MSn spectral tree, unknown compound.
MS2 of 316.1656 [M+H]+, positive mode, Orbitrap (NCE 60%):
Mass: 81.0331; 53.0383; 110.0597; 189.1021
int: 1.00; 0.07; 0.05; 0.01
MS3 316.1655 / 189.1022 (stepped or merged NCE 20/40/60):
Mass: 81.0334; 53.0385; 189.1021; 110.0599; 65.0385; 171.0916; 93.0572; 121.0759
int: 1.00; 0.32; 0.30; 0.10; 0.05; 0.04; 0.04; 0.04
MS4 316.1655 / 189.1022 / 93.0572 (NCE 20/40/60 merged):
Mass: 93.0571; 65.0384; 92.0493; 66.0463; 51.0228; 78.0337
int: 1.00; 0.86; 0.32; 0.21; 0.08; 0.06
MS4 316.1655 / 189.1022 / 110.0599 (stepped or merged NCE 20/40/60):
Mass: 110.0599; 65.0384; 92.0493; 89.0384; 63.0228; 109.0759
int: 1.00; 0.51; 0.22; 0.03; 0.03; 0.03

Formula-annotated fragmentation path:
C17H22N3O3+, minus C6H9NO2 gives C11H13N2O+, minus C5H6NO gives C6H7N+
C17H22N3O3+, minus C6H9NO2 gives C11H13N2O+, minus C5H5N gives C6H8NO+
Question: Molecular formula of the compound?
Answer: C17H21N3O3
Question: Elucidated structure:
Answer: O=C(NC1CCOCC1)N(Cc1ccccn1)Cc1ccco1
